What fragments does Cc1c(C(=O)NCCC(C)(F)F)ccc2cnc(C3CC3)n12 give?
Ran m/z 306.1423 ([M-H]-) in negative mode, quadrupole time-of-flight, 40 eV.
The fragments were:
170.0851; 100%
171.0927; 97%
144.0690; 6%
214.0985; 5%
226.0989; 5%
145.0761; 4%
196.0883; 4%
169.0774; 3%
156.0679; 2%
212.0836; 2%
155.0612; 2%
CCS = 174.8
